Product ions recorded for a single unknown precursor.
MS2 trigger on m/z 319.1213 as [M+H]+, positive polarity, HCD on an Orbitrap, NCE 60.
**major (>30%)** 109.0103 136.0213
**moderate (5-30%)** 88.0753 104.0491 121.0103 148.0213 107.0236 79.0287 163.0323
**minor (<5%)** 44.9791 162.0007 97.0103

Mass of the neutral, [M+H]+ basis: 319.1213 - 1.0073 = 318.1140 Da
Q: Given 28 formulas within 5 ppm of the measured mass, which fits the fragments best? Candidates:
C10H19ClN8S -0.5 ppm, 87%
C14H22O6S +1.0 ppm, 50%
C15H18N4O2S -3.2 ppm, 100%
C13H17F3N4S +4.5 ppm, 86%
Checked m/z 88.0753 again - fits C4H10NO+ under C15H18N4O2S, nothing fits under C10H19ClN8S.
We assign C15H18N4O2S, which fits the MS/MS peaks best (-3.2 ppm; RDBE = 9).
Fragment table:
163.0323 C8H7N2S+, loss of C7H12N2O2
148.0213 C8H6NS+, loss of C7H13N3O2
136.0213 C7H6NS+, loss of C8H13N3O2
121.0103 C7H5S+, loss of C8H14N4O2
109.0103 C6H5S+, loss of C9H14N4O2
107.0236 C5H3N2O+, loss of C10H16N2OS
97.0103 C5H5S+, loss of C10H14N4O2
88.0753 C4H10NO+, loss of C11H9N3OS
79.0287 C4H3N2+, loss of C11H16N2O2S
Fragment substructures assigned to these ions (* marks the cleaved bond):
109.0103 *CC(*)c1cccs1
107.0236 *c1oc(C)nc1C#N
97.0103 *C(*)c1cccs1
88.0753 *N1CCOCC1
Note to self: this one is Cc1nc(C#N)c(NCC(c2cccs2)N2CCOCC2)o1, C15H18N4O2S.
